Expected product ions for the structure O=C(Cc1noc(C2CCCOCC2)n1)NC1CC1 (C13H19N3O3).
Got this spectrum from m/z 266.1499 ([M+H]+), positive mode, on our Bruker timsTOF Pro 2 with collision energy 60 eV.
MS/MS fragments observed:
+++ over 30% | 77.040, 79.055, 80.050, 81.070, 94.065
++ 5 to 30% | 82.066, 91.055, 93.058
